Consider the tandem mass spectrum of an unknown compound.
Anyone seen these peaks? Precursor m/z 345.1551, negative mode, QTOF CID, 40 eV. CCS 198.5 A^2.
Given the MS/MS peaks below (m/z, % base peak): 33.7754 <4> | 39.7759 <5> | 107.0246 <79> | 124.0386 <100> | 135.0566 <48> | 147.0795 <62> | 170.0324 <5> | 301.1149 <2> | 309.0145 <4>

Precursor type [M-H]-; M(neutral) = 345.1551 + 1.0073 = 346.1624 Da.
Accurate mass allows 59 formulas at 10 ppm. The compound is C15H21F3N4O2 (+2.1 ppm, 6 rings plus double bonds).
Explaining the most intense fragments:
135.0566 C7H7N2O-, loss of C8H13F3N2O
124.0386 C4H5F3N-, loss of C11H15N3O2
107.0246 C5H3N2O-, loss of C10H17F3N2O
Structural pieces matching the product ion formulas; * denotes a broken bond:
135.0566 *Nc1c(C)noc1C1CC1
Record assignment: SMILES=Cc1noc(C2CC2)c1NC(=O)N1CCCN(CC(F)(F)F)CC1; formula=C15H21F3N4O2
